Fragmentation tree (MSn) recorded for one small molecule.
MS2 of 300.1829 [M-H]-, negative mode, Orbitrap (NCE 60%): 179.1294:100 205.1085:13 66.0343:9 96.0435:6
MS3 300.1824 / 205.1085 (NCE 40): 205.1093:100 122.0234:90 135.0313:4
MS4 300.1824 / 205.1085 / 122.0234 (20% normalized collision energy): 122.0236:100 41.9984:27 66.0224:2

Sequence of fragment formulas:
C16H22N5O-, minus C6H9N gives C10H13N4O-, minus C6H11 gives C4H2N4O-
{"formula": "C16H23N5O", "smiles": "CC(C(=O)Nc1n[nH]c(CCC2CCCC2)n1)n1cccc1"}
